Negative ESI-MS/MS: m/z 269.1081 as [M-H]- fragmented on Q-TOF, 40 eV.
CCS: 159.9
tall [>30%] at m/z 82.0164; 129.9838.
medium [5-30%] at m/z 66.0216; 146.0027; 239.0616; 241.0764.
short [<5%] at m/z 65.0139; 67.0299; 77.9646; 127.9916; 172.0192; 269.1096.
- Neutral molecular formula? C11H18N4O2S
- Functional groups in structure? tertiary amine, sulfonamide, piperazine, imidazole
- SMILES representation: CC1CN(C2CC2)CCN1S(=O)(=O)c1ncc[nH]1
